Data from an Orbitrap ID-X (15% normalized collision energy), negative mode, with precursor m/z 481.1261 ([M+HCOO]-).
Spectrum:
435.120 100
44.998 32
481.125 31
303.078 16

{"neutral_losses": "CH2O2 (formic acid from the adduct) to 435.120", "formula": "C22H25ClO7", "smiles": "CCOc1ccc(Cc2cc(C34OCC(CO)(O3)C(O)C(O)C4O)ccc2Cl)cc1", "name": "Ertugliflozin"}
